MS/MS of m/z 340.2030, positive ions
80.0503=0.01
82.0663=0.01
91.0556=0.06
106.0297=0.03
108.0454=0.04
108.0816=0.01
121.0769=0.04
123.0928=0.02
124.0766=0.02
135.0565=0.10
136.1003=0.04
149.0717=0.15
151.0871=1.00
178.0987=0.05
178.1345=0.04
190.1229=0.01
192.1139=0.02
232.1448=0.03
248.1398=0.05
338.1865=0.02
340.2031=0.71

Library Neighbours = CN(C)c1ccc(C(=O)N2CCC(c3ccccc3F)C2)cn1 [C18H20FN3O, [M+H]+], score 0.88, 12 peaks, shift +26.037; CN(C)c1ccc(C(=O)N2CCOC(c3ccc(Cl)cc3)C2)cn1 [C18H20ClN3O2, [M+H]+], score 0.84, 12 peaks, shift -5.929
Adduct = [M+H]+
Formula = C20H25N3O2
Fragments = 151.0871 C8H11N2O+, 149.0717 C8H9N2O+, 135.0565 C7H7N2O+
Diagnostic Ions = 91.0556 = benzyl/tropylium
Smiles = CN(C)c1ccc(C(=O)N2CCC(OCc3ccccc3)CC2)cn1
Instrument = Bruker timsTOF Pro 2
Collision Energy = 40 eV
Ccs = 180.0
